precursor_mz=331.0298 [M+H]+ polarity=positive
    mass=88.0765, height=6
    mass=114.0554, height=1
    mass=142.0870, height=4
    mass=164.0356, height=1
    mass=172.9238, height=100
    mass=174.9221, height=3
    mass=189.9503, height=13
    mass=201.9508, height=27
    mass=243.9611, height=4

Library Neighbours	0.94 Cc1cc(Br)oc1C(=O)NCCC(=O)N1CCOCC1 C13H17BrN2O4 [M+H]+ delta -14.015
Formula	C12H15BrN2O4
Fragments	243.9611 C8H7BrNO3+; 201.9508 C6H5BrNO2+; 189.9503 C5H5BrNO2+; 172.9238 C5H2BrO2+; 142.0870 C7H12NO2+; 88.0765 C4H10NO+
Neutral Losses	C4H9NO (morpholine) to 243.9611
Smiles	O=C(NCCC(=O)N1CCOCC1)c1ccc(Br)o1
Instrument	Bruker timsTOF Pro 2
Collision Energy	40 eV
Ccs	168.4
